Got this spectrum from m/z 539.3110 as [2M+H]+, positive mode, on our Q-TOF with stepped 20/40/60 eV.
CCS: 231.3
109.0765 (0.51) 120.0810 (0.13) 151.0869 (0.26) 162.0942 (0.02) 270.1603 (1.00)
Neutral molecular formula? C16H19N3O. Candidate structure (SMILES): Cc1n[nH]c(C)c1CCC(=O)N1CCc2ccccc21.
